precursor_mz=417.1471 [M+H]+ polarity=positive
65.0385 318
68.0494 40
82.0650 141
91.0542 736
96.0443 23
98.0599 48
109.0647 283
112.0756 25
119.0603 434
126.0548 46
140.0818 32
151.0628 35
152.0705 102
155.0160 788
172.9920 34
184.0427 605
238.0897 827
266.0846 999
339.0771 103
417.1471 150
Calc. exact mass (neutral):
416.1406
What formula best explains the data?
C21H24N2O5S
Which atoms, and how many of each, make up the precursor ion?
C21H25N2O5S+
Label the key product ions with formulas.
266.0846 C13H16NO3S+; 238.0897 C12H16NO2S+; 155.0160 C7H7O2S+
Number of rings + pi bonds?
11
Please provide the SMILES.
Cc1ccc(S(=O)(=O)N2CCC(C(=O)Nc3ccc4c(c3)OCCO4)CC2)cc1
MS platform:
Orbitrap ID-X, MSn scans merged into one pseudo-MS2
CE:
merged NCE 20/30/40/60
